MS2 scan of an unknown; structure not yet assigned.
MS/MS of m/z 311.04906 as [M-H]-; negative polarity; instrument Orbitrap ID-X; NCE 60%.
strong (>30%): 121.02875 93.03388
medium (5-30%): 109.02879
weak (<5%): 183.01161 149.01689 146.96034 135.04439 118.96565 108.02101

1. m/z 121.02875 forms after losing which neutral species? C9H6N2OS
2. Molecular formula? C16H12N2O3S
3. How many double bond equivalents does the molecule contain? 12
4. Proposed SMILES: O=C(Nc1ccc2ncsc2c1)C1COc2ccccc2O1
